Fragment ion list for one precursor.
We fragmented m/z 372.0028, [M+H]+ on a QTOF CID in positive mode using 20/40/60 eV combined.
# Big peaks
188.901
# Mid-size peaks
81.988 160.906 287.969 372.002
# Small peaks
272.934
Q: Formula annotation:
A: C13H14BrN3O3S
Q: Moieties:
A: amide; methoxy; pyrrolidine; thiophene; aryl bromide
Q: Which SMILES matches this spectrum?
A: COC1CC(c2nnc(C)o2)N(C(=O)c2csc(Br)c2)C1
